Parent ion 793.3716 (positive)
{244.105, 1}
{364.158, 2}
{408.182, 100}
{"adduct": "[2M+Na]+", "formula": "C20H24FN5O2", "rdbe": "11", "instrument": "Bruker timsTOF Pro 2", "collision_energy": "60 eV", "ccs": "268.4"}
